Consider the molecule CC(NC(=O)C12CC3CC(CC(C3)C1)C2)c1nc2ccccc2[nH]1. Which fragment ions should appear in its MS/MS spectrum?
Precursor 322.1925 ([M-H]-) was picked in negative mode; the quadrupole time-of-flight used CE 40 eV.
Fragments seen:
117.046 | 7,
143.062 | 98,
161.073 | 6,
178.124 | 89,
322.194 | 100
CCS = 187.9
